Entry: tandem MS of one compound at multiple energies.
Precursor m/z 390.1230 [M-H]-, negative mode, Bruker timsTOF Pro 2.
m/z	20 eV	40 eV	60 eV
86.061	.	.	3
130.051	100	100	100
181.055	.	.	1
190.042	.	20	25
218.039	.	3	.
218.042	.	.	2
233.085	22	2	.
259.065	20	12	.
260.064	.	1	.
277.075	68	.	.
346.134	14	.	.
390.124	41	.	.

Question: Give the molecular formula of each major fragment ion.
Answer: 346.134 C18H21ClN3O2-, 259.065 C14H12ClN2O-, 233.085 C13H14ClN2-, 190.042 C11H9ClN-, 130.051 C5H8NO3-
Question: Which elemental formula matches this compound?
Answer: C19H22ClN3O4
Question: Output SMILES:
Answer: Cc1ccc(-n2nc(C)c(CC(=O)N3CCOCC3C(=O)O)c2C)cc1Cl
Question: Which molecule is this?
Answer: 4-{2-[1-(3-chloro-4-methylphenyl)-3,5-dimethyl-1H-pyrazol-4-yl]acetyl}morpholine-3-carboxylic acid
